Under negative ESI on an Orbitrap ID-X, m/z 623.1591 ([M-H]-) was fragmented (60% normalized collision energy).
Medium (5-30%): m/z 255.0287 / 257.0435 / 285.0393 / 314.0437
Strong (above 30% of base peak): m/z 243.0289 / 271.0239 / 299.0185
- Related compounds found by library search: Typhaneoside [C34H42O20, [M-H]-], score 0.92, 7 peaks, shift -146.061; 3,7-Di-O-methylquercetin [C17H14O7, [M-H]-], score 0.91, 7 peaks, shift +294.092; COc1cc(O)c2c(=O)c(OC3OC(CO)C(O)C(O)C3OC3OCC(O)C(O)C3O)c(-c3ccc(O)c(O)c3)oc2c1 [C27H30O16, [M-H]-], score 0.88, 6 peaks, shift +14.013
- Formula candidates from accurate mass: C24H27F3N10O3S2 (+0.4 ppm), C21H32ClF3N4O12 (+1.0 ppm), C28H32O16 (-4.3 ppm); 523 CHNOPSFCl formulas within 5 ppm
- Assigned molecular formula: C28H32O16
- Biosynthetic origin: Shikimates and Phenylpropanoids; Flavonoids
- What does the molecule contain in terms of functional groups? phenol, alcohol, methoxy, glycoside, benzene ring
- Elucidated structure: COc1cc(-c2oc3cc(O)cc(O)c3c(=O)c2OC2OC(CO)C(O)C(O)C2OC2OC(C)C(O)C(O)C2O)ccc1O
- Name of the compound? Isorhamnetin 3-neohesperidoside
